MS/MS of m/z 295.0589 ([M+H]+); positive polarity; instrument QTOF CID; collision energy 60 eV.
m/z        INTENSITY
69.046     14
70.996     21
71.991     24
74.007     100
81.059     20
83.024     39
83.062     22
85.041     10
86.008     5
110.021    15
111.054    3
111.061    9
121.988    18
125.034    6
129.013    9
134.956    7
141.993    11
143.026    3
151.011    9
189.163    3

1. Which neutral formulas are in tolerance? C18H11FOS (+0.5 ppm), C8H9F3N6OS (+1.9 ppm), C8H17F2O5PS (+4.7 ppm); 67 CHNOPSFCl formulas within 10 ppm
2. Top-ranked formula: C8H9F3N6OS
3. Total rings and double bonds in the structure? 6
4. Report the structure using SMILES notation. Cc1noc(C(C)Sc2nnnn2CC(F)(F)F)n1
